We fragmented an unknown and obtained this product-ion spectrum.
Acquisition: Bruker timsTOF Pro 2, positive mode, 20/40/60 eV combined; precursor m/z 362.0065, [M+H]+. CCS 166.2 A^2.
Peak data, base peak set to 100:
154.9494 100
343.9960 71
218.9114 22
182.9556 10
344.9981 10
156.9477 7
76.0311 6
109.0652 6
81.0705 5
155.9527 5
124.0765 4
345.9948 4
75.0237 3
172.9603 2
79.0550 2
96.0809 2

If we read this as [M+H]+, the neutral should be 362.0065 - 1.0073 = 360.9992 Da.
Allowing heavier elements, C13H16BrNO4S fits at +2.4 ppm (RDBE 6).
Product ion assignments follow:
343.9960 C13H15BrNO3S+, loss of water (H2O)
218.9114 C6H4BrO2S+, loss of C7H13NO2
154.9494 C6H4Br+, loss of C7H13NO4S
109.0652 C7H9O+, loss of C6H8BrNO3S
76.0311 C6H4+, loss of C7H13BrNO4S
Fragment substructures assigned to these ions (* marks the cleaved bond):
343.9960 *C(=O)CCC1CCCN1S(=O)(=O)c1cccc(Br)c1
218.9114 *S(=O)(=O)c1cccc(Br)c1
154.9494 *c1cccc(Br)c1
76.0311 *c1cccc(*)c1
Conclusion: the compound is O=C(O)CCC1CCCN1S(=O)(=O)c1cccc(Br)c1, formula C13H16BrNO4S.
